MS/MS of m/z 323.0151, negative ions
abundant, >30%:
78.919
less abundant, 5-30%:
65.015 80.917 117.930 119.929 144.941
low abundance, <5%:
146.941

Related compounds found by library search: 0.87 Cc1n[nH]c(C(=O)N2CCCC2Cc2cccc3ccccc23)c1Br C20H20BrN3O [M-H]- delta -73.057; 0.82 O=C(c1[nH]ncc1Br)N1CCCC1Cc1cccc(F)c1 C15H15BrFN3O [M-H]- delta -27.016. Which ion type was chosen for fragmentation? [M-H]-. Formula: C12H13BrN4O2. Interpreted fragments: 144.941 C3H2BrN2-; 78.919 Br-; 65.015 C3HN2-. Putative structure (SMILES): CCOc1ncccc1CNC(=O)c1[nH]ncc1Br. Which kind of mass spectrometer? Bruker timsTOF Pro 2. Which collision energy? 60 eV. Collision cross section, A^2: 170.2.
